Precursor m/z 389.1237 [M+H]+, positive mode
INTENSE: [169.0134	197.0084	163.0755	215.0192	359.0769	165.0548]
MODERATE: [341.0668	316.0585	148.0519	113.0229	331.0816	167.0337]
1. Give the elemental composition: C20H20O8
2. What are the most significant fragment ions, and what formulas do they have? 359.0769 C18H15O8+; 341.0668 C18H13O7+; 331.0816 C17H15O7+
3. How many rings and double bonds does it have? 11
4. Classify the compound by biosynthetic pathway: Shikimates and Phenylpropanoids / Flavonoids
5. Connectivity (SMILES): c1(OC)cc(-c2cc(=O)c3c(O)c(OC)c(OC)c(OC)c3o2)ccc1OC
6. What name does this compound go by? Demethylnobiletin
7. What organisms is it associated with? Citrus reticulata, Citrus deliciosa and 14 more
8. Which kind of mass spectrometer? Orbitrap ID-X
9. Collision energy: NCE 60
